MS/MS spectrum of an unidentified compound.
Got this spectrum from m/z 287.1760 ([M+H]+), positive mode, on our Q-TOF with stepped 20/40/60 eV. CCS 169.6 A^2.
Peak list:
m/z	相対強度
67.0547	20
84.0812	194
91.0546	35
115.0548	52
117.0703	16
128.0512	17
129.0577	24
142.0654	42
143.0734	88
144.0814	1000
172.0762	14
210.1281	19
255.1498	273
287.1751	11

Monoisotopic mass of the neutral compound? 286.1681
Formula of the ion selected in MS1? C17H23N2O2+
What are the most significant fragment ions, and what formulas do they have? 255.1498 C16H19N2O+, 144.0814 C10H10N+, 143.0734 C10H9N+, 115.0548 C9H7+, 84.0812 C5H10N+
Peak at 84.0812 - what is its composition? C5H10N+
Losses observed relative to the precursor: CH4O (methanol) to 255.1498
Deduce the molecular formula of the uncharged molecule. C17H22N2O2
How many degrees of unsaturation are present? 8
What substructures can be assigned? amide; methoxy; benzene ring; indole
Propose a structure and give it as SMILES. COC1(CNC(=O)Cc2c[nH]c3cc(C)ccc23)CCC1
Best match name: N-[(1-methoxycyclobutyl)methyl]-2-(6-methyl-1H-indol-3-yl)acetamide
